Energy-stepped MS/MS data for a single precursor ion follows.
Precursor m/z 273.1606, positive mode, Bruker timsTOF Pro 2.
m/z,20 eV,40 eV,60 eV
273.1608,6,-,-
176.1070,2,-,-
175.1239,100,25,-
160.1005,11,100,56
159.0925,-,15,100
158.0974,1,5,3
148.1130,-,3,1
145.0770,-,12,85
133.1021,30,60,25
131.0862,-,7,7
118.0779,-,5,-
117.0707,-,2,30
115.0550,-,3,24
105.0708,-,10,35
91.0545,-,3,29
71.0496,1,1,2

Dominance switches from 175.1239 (C11H15N2+) to 159.0925 (C10H11N2+) across the collision energy range.
Question: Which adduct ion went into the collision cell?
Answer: [M+H]+
Question: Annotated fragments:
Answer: 175.1239 C11H15N2+; 160.1005 C10H12N2+; 159.0925 C10H11N2+; 133.1021 C10H13+; 117.0707 C9H9+; 115.0550 C9H7+; 105.0708 C8H9+; 91.0545 C7H7+
Question: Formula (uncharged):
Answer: C16H20N2O2
Question: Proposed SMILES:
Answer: Cc1cc(C)c(Cc2noc(C3CCCO3)n2)c(C)c1
